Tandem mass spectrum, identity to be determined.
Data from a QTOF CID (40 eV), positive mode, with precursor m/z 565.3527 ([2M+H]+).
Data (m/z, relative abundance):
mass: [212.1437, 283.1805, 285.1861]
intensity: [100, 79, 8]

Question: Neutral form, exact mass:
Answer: 282.1732
Question: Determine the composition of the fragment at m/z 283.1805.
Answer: C18H23N2O+
Question: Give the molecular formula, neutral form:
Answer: C18H22N2O
Question: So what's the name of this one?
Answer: (2S)-2-amino-1-{2-[(naphthalen-2-yl)methyl]pyrrolidin-1-yl}propan-1-one
Question: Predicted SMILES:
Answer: CC(N)C(=O)N1CCCC1Cc1ccc2ccccc2c1
